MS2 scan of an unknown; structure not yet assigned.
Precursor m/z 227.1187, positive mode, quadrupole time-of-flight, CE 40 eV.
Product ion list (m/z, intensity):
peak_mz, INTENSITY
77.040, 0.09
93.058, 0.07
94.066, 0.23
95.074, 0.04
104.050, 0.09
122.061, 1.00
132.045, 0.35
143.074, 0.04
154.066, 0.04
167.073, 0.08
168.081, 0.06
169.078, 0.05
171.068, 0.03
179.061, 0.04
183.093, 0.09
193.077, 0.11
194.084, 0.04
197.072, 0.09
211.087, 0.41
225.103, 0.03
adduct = [M+H-CH3OH]+
neutral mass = 258.1368
precursor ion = C14H15N2O+
fragments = 211.087 C13H11N2O+, 193.077 C13H9N2+, 183.093 C12H11N2+, 132.045 C8H6NO+, 122.061 C7H8NO+, 104.050 C7H6N+, 94.066 C6H8N+, 77.040 C6H5+
diagnostic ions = 77.040 = phenyl
formula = C15H18N2O2
rdbe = 8
groups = amide, methoxy, benzene ring
smiles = COCc1cccc(NC(=O)c2ccc(C)n2C)c1
